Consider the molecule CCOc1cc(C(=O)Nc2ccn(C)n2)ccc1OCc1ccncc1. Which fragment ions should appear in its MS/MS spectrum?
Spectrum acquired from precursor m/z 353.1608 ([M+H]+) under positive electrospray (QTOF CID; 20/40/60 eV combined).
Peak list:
Peak m/z   rel. int.
92.0496    11
93.0575    100
124.0508   3
149.0235   3
165.0550   2
228.0762   9
230.1174   4
246.0873   5
256.0974   16
335.1506   9
353.1615   21
